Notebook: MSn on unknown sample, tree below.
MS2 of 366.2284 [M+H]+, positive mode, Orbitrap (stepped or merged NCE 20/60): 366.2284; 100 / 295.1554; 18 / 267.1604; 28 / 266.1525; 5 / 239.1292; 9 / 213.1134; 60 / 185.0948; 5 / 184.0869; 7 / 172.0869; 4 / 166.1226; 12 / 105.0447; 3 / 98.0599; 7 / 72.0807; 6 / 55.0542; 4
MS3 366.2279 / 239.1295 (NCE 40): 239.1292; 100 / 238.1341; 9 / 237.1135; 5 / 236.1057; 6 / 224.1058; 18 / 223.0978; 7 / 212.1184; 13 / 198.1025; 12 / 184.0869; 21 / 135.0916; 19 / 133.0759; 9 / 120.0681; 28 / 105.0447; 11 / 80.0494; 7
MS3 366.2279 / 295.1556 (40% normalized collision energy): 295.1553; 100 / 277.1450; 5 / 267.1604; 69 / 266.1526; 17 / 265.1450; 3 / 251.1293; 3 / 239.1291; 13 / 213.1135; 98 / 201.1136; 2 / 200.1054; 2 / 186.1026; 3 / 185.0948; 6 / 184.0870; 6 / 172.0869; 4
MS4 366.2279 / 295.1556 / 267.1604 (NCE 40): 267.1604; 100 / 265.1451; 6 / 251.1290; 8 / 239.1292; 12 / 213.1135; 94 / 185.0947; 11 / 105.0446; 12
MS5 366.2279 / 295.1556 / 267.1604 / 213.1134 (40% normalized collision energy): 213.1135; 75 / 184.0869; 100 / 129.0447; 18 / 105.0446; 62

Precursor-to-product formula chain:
C21H28N5O+, minus C7H13NO gives C14H15N4+
C21H28N5O+, minus C4H9N gives C17H19N4O+, minus CO gives C16H19N4+, minus C4H6 gives C12H13N4+
Formula	C21H27N5O
Smiles	CCc1cc(N2CCC(C(=O)N3CCCC3)CC2)nc(-c2ccccn2)n1
